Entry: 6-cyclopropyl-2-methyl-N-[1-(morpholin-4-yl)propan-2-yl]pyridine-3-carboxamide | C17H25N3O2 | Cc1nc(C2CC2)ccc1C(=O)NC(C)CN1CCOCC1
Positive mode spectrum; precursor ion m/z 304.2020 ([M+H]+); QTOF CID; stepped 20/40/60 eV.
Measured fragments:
mzs = np.array([77.0392, 90.0469, 91.0544, 103.0546, 104.0499, 105.0704, 115.0546, 117.0577, 128.1075, 130.0657, 131.0730, 132.0812, 159.0981, 160.0761, 217.1339, 304.2023])
intensities = np.array([2, 2, 3, 2, 3, 7, 5, 53, 7, 6, 7, 43, 2, 55, 100, 57])
